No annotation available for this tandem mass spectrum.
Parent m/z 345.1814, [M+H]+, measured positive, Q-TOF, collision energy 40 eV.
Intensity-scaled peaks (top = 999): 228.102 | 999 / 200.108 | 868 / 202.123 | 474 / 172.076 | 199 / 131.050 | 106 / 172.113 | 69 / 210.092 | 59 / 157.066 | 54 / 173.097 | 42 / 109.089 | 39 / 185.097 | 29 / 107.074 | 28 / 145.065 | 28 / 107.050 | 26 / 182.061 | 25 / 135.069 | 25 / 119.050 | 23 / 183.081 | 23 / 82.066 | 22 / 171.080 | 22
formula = C19H24N2O4
smiles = COC1COCC1NC(=O)N1CCCC2(C=Cc3ccccc3O2)C1
